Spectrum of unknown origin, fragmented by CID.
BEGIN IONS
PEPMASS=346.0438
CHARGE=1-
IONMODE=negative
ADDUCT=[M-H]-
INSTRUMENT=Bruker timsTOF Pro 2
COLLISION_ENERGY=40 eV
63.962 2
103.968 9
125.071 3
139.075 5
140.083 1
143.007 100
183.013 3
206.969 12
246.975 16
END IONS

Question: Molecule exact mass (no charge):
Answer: 347.0507
Question: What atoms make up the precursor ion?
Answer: C13H14ClFN3O3S-
Question: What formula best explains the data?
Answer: C13H15ClFN3O3S
Question: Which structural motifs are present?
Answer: aniline nitrogen; sulfonamide; benzene ring; aryl fluoride; aryl chloride
Question: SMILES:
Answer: CC(C)(C)c1nc(NS(=O)(=O)Cc2ccc(F)c(Cl)c2)no1
